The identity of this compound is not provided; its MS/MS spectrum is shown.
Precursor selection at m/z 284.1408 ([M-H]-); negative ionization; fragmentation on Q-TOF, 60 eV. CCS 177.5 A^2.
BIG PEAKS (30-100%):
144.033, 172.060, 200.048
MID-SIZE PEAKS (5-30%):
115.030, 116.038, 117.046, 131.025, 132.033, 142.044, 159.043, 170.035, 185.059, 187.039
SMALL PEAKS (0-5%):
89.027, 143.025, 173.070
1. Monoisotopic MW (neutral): 285.1477
2. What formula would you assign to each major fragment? 200.048 C10H6N3O2-, 187.039 C9H5N3O2-, 144.033 C8H4N2O-
3. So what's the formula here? C16H19N3O2
4. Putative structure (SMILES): C=C(C)CCNC(=O)c1ccc2[nH]c(=O)n(C3CC3)c2c1
5. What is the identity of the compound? 3-cyclopropyl-N-(3-methylbut-3-en-1-yl)-2-oxo-2,3-dihydro-1H-1,3-benzodiazole-5-carboxamide
